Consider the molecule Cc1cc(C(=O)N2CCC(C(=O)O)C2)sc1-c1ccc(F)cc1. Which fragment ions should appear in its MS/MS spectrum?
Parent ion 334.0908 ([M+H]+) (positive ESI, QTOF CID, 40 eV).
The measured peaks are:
strong (>30%): 219.0283
medium (5-30%): 147.0611
weak (<5%): 191.0332
Ion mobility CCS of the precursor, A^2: 179.5
